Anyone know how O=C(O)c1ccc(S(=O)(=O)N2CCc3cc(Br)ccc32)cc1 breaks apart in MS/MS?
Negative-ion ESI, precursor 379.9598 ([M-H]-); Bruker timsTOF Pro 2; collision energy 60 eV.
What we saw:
**over 30%** 76.0327 [C6H4-],139.9937 [C6H4O2S-]
**5 to 30%** 78.9191 [Br-],195.9747 [C8H7BrN-]
CCS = 181.5
